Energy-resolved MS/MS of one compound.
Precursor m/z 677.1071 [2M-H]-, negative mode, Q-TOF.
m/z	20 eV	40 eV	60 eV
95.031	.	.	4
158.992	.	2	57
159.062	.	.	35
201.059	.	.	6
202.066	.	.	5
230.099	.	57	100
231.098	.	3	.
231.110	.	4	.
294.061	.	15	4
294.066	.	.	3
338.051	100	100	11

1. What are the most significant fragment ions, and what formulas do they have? 294.061 C14H13FNO3S-, 158.992 C6H4FO2S-
2. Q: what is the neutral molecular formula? C15H14FNO5S
3. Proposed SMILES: CCN(c1cccc(O)c1)S(=O)(=O)c1cc(F)cc(C(=O)O)c1
